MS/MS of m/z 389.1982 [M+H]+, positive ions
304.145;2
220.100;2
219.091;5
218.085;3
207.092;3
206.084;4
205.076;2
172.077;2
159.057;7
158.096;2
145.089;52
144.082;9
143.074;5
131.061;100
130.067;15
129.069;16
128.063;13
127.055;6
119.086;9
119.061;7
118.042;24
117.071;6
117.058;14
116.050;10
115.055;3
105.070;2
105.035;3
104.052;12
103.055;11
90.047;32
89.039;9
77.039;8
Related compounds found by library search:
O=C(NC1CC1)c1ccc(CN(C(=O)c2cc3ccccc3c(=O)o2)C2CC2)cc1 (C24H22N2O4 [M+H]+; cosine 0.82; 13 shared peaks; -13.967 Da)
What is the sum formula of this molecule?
C23H24N4O2
For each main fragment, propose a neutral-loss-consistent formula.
145.089 C10H11N+; 131.061 C8H7N2+; 130.067 C9H8N+; 129.069 C10H9+; 128.063 C10H8+; 117.058 C8H7N+; 104.052 C7H6N+; 90.047 C7H6+
Assigned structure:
c1cc(CN(C(=O)Cn2cnc3ccccc32)C2CC2)ccc1C(=O)NC1CC1
Instrument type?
Bruker timsTOF Pro 2
Collision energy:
60 eV
CCS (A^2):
188.8
